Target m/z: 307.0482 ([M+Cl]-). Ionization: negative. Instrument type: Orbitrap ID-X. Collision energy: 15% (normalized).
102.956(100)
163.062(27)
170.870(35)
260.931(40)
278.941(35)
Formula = C9H13ClN6O2
Smiles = O=NN(CCCl)C(=O)NCc1cnc(C)nc1N
Name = Nimustine
